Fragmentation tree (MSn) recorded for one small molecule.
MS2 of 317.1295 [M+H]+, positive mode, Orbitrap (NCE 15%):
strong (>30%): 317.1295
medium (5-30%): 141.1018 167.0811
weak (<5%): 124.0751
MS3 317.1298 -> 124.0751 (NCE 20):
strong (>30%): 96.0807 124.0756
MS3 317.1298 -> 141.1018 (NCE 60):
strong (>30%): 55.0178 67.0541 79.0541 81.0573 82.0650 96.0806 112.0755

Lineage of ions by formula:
C17H18FN2O3+ -(C10H8FNO2)-> C7H10NO+
C17H18FN2O3+ -(C10H5FO2)-> C7H13N2O+
Question: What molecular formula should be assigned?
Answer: C17H17FN2O3
Question: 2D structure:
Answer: O=C1CC2(CCN(C(=O)Cc3coc4cc(F)ccc34)C2)CN1
